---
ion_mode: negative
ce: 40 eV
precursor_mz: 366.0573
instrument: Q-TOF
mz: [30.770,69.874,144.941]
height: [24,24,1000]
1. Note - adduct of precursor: [M-H]-
2. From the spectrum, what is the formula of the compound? C14H18BrN5O2
3. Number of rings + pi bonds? 8
4. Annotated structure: C1c2c(C(=O)NCCn3cc(Br)cn3)n[nH]c2C(C)OC1C
